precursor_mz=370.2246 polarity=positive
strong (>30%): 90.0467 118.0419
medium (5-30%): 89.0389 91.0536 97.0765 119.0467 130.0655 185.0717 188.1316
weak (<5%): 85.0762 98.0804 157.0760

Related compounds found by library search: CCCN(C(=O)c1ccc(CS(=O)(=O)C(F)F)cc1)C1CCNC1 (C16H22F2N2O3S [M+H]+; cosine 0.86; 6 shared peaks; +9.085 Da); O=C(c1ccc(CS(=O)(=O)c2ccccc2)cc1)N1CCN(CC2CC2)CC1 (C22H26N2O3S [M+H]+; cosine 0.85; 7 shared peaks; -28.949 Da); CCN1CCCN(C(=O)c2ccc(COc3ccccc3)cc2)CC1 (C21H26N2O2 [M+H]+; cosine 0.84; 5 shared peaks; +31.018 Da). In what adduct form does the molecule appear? [M+H]+. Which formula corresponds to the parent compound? C20H27N5O2. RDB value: 10. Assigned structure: O=C(CN1CCN(C(=O)c2ccc(Cn3ccnc3)cc2)CC1)NC(C)C. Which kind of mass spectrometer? Bruker timsTOF Pro 2. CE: 60 eV. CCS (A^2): 189.7.
